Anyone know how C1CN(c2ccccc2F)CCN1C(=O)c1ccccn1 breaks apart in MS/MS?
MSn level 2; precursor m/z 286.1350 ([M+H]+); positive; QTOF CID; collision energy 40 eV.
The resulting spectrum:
m/z 78.0341(1000), 105.0450(267), 106.0290(268), 138.0718(112), 145.0762(125), 149.0716(287), 175.0869(139), 223.0869(124).
Collision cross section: 164.3
